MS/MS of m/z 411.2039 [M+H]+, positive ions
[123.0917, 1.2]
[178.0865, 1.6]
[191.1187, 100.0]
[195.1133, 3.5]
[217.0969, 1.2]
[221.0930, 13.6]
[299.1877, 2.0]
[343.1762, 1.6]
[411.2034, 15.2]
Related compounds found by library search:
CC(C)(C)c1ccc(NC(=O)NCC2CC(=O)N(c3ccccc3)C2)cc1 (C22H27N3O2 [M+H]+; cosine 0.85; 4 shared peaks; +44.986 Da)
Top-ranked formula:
C22H26N4O4
What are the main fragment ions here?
221.0930 C11H13N2O3+, 195.1133 C10H15N2O2+, 191.1187 C11H15N2O+
Present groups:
amide, urea, benzene ring, piperidine, furan
Inferred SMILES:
Cc1ccc(NC(=O)C2CC2)cc1NC(=O)NC1CCN(C(=O)c2ccoc2)CC1
Instrument:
Bruker timsTOF Pro 2
Collision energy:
20 eV
Collision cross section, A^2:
190.6
